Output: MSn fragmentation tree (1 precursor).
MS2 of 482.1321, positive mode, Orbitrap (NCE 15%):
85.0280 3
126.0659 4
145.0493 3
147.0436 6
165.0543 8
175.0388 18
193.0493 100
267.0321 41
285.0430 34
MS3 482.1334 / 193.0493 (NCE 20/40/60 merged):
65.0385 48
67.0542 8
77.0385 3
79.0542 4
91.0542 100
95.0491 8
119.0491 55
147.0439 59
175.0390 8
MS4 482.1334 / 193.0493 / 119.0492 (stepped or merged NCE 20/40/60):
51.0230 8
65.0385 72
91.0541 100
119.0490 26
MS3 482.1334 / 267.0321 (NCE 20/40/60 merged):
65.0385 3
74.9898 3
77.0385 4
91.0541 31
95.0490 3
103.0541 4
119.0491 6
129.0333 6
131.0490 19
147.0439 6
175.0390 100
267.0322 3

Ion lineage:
C18H28NO12S+, minus C8H19NO8S gives C10H9O4+, minus C2H2O3 gives C8H7O+
C18H28NO12S+, minus C6H17NO7 gives C12H11O5S+
{"adduct": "[M+NH4]+", "formula": "C18H24O12S", "class": "Prenol lipids", "smiles": "CSC(=O)OCC1=CC(O)C2C(C(=O)O)=COC(OC3OC(CO)C(O)C(O)C3O)C12", "name": "paederosidic acid", "main_genus": "Paederia"}
